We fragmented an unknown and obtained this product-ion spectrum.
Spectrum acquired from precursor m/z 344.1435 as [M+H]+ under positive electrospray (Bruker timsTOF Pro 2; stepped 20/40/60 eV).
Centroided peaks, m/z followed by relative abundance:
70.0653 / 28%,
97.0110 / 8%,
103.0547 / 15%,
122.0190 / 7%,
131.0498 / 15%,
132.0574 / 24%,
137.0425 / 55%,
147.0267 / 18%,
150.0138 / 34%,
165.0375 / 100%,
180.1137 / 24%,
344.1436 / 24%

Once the [M+H]+ adduct is accounted for, M = 344.1435 - 1.0073 = 343.1362 Da.
formula_candidates=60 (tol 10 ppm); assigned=C18H21N3O2S; error=+2.3 ppm; rdbe=10
Fragments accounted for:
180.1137 C9H14N3O+, loss of C9H8OS
165.0375 C9H9OS+, loss of C9H13N3O
147.0267 C9H7S+, loss of C9H15N3O2
137.0425 C8H9S+, loss of C10H13N3O2
122.0190 C7H6S+, loss of C11H16N3O2
97.0110 C5H5S+, loss of C13H17N3O2
70.0653 C4H8N+, loss of C14H14N2O2S; pyrrolinium (proline/pyrrolidine immonium)
Substructure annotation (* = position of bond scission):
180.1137 *N1CCCC1c1noc(C2CC2)n1
165.0375 *C(=O)C1CC1c1ccc(C)s1
137.0425 *C1CC1c1ccc(C)s1
122.0190 *c1ccc(C2CC2*)s1
What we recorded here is 5-cyclopropyl-3-{1-[2-(5-methylthiophen-2-yl)cyclopropanecarbonyl]pyrrolidin-2-yl}-1,2,4-oxadiazole, with formula C18H21N3O2S and SMILES Cc1ccc(C2CC2C(=O)N2CCCC2c2noc(C3CC3)n2)s1.
Isomers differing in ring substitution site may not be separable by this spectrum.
